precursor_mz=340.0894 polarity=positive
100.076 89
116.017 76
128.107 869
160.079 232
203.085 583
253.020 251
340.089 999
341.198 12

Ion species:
[M+H]+
Composition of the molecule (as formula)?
C15H18ClN3O2S
What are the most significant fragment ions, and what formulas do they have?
253.020 C11H10ClN2OS+; 160.079 C7H14NOS+; 128.107 C7H14NO+
Connectivity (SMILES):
Clc1ccccc1-c1nnc(SCCCN2CCOCC2)o1
Instrument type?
Bruker timsTOF Pro 2
CE:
20 eV
